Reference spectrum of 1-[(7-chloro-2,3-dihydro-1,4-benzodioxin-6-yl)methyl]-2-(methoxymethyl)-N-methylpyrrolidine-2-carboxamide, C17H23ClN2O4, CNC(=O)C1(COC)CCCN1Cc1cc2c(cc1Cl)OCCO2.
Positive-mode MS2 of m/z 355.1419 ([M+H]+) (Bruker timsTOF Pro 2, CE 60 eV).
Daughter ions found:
strong [> 30 %]: [183.021 [C9H8ClO2+] / 157.006 [C7H6ClO2+]]
medium [5–30 %]: [111.000 [C6H4Cl+] / 155.026 [C8H8ClO+] / 91.055 [C7H7+] / 138.996 [C7H4ClO+] / 165.011 [C9H6ClO+] / 127.032 [C7H8Cl+] / 75.023 [C6H3+]]
weak [≤ 5 %]: [74.015 [C6H2+] / 101.039 [C8H5+] / 102.047 [C8H6+] / 120.058]
